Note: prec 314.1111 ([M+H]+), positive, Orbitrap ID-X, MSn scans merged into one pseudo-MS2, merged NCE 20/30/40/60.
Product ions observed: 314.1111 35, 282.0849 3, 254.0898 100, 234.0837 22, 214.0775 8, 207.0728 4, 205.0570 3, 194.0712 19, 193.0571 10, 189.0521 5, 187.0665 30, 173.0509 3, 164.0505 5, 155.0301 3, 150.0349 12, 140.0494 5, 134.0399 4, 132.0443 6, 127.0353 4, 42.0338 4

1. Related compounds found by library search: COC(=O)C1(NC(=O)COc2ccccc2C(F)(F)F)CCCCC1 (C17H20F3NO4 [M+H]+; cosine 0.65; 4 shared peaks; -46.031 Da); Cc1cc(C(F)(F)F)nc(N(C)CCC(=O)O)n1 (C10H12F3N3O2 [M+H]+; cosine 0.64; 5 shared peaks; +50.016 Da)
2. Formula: C14H14F3N3O2
3. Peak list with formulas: 282.0849 C13H11F3N3O+, 254.0898 C12H11F3N3+, 234.0837 C12H10F2N3+, 194.0712 C12H8N3+, 189.0521 C9H8F3O+, 132.0443 C8H6NO+, 127.0353 C7H5F2+, 42.0338 C2H4N+
4. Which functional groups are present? amide, methoxy, benzene ring, pyrazole, trifluoromethyl
5. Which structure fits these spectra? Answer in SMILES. COC(C(=O)Nc1cnn(C)c1)c1ccccc1C(F)(F)F
